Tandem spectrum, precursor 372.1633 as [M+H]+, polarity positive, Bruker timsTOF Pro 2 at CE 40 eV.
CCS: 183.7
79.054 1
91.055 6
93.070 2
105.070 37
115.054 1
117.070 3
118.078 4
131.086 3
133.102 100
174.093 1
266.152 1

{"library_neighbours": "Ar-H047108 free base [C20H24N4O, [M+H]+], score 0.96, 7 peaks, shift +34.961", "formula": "C21H25NO3S", "fragments": "133.102 C10H13+, 118.078 C9H10+, 117.070 C9H9+, 105.070 C8H9+, 91.055 C7H7+", "diagnostic_ions": "91.055 = benzyl/tropylium", "name": "2-{[4-(propan-2-yl)phenyl]methanesulfonyl}-1-(1,2,3,4-tetrahydroisoquinolin-2-yl)ethan-1-one", "smiles": "CC(C)c1ccc(CS(=O)(=O)CC(=O)N2CCc3ccccc3C2)cc1"}
